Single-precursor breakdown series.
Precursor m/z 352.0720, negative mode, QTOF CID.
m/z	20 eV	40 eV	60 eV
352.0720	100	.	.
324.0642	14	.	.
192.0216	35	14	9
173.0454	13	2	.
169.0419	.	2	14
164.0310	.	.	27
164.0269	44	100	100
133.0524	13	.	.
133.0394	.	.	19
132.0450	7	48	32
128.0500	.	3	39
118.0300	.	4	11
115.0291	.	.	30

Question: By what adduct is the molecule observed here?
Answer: [M-H]-
Question: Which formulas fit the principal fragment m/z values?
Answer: 133.0524 C6H5N4-
Question: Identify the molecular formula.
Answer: C16H12ClN7O
Question: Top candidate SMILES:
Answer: Cc1c(C(=O)Nc2ccc3[nH]nnc3c2)nnn1-c1ccccc1Cl
